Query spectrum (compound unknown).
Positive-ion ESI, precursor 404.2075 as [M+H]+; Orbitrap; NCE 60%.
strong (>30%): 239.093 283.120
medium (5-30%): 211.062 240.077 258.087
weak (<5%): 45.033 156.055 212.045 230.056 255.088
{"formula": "C23H25N5O2", "name": "5-ETHYL-N-{2-[ETHYL(PHENYL)AMINO]ETHYL}-4-OXO-4H,5H-PYRAZOLO[1,5-A]QUINOXALINE-2-CARBOXAMIDE", "smiles": "CCN(CCNC(=O)c1cc2c(=O)n(CC)c3ccccc3n2n1)c1ccccc1"}
